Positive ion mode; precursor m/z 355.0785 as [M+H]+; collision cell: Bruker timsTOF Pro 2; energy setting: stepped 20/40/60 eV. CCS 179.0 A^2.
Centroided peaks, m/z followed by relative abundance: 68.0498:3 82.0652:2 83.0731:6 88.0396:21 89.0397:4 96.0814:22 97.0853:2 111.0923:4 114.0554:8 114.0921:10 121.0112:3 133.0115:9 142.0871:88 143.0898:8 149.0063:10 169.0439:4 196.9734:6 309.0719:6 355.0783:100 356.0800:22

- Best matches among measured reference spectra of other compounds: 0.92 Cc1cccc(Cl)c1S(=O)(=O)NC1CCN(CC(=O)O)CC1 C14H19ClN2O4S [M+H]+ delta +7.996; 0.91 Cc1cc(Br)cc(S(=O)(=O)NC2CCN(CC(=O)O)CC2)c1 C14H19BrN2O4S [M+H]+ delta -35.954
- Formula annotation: C15H18N2O4S2
- Peak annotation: 309.0719 C14H17N2O2S2+; 196.9734 C8H5O2S2+; 142.0871 C7H12NO2+; 133.0115 C8H5S+; 114.0921 C6H12NO+; 114.0554 C5H8NO2+; 96.0814 C6H10N+; 88.0396 C3H6NO2+
- Structure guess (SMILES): O=C(O)CN1CCC(NS(=O)(=O)c2csc3ccccc23)CC1
